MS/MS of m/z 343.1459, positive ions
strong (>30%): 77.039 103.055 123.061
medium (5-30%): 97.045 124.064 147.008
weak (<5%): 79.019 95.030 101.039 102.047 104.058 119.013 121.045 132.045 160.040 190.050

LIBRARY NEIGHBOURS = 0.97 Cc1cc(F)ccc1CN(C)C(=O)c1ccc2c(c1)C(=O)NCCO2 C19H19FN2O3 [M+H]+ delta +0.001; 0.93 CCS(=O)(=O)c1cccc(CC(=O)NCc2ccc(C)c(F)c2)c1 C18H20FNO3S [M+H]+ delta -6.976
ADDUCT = [M+H]+
CANDIDATE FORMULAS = C20H23O3P (+0.4 ppm), C19H19FN2O3 (+1.9 ppm), C16H26ClF3S (-2.8 ppm), C15H23F4O2P (+4.2 ppm), C12H16F2N8O2 (+6.4 ppm); 67 CHNOPSFCl formulas within 10 ppm
FORMULA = C19H19FN2O3
FRAGMENTS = 147.008 C8H3O3+, 123.061 C8H8F+, 103.055 C8H7+
RDBE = 11
SMILES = Cc1ccc(F)c(CN(C)C(=O)c2ccc3c(c2)C(=O)NCCO3)c1
INSTRUMENT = Bruker timsTOF Pro 2
COLLISION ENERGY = 60 eV
CCS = 181.8
